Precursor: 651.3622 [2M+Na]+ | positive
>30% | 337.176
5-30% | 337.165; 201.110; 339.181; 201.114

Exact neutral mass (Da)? 314.1855. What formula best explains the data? C16H22N6O. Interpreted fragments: 201.114 C11H13N4+. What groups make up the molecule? amide, pyrazole. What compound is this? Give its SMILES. CCCc1cc(C(=O)N2CCCN(c3cccnn3)CC2)[nH]n1. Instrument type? Bruker timsTOF Pro 2. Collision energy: 60 eV.
